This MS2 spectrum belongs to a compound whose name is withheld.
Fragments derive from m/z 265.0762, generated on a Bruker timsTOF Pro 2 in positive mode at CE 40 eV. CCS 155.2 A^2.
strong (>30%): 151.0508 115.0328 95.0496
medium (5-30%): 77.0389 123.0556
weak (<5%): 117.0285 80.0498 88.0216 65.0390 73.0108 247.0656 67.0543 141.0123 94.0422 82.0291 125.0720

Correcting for [M+H]+, the parent compound comes out at 265.0762 - 1.0073 = 264.0689 Da.
Mass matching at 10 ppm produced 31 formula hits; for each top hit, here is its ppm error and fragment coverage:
C8H13FN4O3S -1.2 ppm, 100%
C9H17N2O3PS -3.1 ppm, 100%
C11H12N4O2S +3.1 ppm, 99%
C6H13ClN8S +6.4 ppm, 98%
C8H10F2N4O4 +7.2 ppm, 97%
No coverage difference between C11H12N4O2S and C8H13FN4O3S was observed; formula = C11H12N4O2S (+3.1 ppm, RDBE 8).
Main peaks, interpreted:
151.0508 C7H7N2O2+, loss of C4H6N2S
123.0556 C6H7N2O+, loss of C5H6N2OS
115.0328 C4H7N2S+, loss of C7H6N2O2
Fragment-to-structure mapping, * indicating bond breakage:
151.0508 *C(=O)c1c(C)c(C)n[nH]c1=O
123.0556 *c1c(C)c(C)n[nH]c1=O
115.0328 *Nc1nc(C)cs1
The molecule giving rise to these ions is Cc1csc(NC(=O)c2c(C)c(C)n[nH]c2=O)n1 (C11H12N4O2S).
